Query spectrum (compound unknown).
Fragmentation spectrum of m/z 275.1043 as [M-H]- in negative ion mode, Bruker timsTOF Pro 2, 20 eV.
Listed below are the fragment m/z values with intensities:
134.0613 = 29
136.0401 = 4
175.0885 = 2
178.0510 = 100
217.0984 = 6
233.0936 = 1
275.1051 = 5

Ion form [M-H]-; neutral M computed as 275.1043 + 1.0073 = 276.1116.
10 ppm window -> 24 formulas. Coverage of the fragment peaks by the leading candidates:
C9H19F3N2O2S -1.3 ppm, 77%
C14H16N2O4 +2.1 ppm, 100%
C12H18F2N2OS +2.8 ppm, 93%
C9H17ClN6O2 +5.2 ppm, 100%
C8H17N6O3P +5.8 ppm, 100%
Candidate C14H16N2O4 preferred (+2.1 ppm, RDBE 8); candidates such as C9H17ClN6O2 achieve the same coverage only with more heteroatom kinds.
Annotated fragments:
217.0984 C12H13N2O2-, loss of C2H2O2
178.0510 C9H8NO3-, loss of C5H7NO
136.0401 C7H6NO2-, loss of C7H9NO2
134.0613 C8H8NO-, loss of C6H7NO3
Bond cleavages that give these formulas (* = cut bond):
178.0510 *OC(=O)c1cccc(NC(C)=O)c1
136.0401 *Nc1cccc(C(=O)O*)c1
134.0613 *c1cccc(NC(C)=O)c1
Solution: [(prop-2-en-1-yl)carbamoyl]methyl 3-acetamidobenzoate (C14H16N2O4), SMILES C=CCNC(=O)COC(=O)c1cccc(NC(C)=O)c1.
